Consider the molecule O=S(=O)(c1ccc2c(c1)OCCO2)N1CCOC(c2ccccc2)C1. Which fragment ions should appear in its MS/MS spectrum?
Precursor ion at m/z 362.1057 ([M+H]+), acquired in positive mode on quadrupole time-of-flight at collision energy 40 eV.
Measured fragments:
mz,intensity,formula
91.0546,178,C7H7+
105.0705,140,C8H9+
107.0133,347,C6H3O2+
115.0546,85,C9H7+
128.0620,88,C10H8+
129.0701,177,C10H9+
130.0661,127,C9H8N+
131.0728,73,C9H9N+
132.0812,771,C9H10N+
135.0443,999,C8H7O2+
146.0967,136,C10H12N+
151.0393,171,
163.0504,120,
163.0997,197,C10H13NO+
199.0065,89,C8H7O4S+
CCS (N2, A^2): 183.1
